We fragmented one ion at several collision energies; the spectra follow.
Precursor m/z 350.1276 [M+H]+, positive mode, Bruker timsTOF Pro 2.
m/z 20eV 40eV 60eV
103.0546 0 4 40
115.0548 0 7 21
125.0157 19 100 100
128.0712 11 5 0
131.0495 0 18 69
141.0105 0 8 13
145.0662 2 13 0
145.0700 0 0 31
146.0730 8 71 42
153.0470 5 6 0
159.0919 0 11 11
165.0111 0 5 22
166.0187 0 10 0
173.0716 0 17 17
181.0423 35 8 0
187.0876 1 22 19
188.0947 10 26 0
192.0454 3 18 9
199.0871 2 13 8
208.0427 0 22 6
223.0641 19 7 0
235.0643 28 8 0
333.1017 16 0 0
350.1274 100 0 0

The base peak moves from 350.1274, C17H21ClN3O3+, at the lowest energy to 125.0157, C7H6Cl+, at the highest.
FRAGMENTS	333.1017 C17H18ClN2O3+; 235.0643 C12H12ClN2O+; 223.0641 C11H12ClN2O+; 199.0871 C12H11N2O+; 181.0423 C10H10ClO+; 173.0716 C10H9N2O+; 165.0111 C9H6ClO+; 145.0662 C10H9O+
FORMULA	C17H20ClN3O3
SMILES	COc1ccc(Cl)cc1C1(c2noc(C3OCCC3CN)n2)CC1
